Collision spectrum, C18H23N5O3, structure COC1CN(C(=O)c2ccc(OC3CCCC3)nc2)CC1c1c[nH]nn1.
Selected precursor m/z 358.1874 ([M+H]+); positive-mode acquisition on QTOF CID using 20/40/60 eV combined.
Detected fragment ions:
122.0242 100
290.1254 83
169.1089 41
94.0294 17
80.0502 10
109.0767 9
112.0764 8
92.0502 7
358.1882 7
190.0865 6
124.0761 5
137.0829 4
82.0659 4
230.0933 3
CCS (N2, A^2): 194.0
